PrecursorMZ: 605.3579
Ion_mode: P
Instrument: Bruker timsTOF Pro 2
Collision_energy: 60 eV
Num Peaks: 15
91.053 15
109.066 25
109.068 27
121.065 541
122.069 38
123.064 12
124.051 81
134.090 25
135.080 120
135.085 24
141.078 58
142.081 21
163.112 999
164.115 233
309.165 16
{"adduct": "[2M+H]+", "formula": "C16H22N4O2", "fragments": "163.112 C11H15O+, 141.078 C5H9N4O+, 124.051 C5H6N3O+, 121.065 C8H9O+", "groups": "methoxy; urea; benzene ring; pyrazole", "smiles": "COc1ccc(C(NC(=O)Nc2ccn(C)n2)C(C)C)cc1"}
